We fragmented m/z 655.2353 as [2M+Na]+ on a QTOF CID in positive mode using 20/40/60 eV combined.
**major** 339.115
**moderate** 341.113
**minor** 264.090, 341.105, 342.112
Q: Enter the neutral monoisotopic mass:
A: 316.1245
Q: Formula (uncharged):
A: C17H20N2O2S
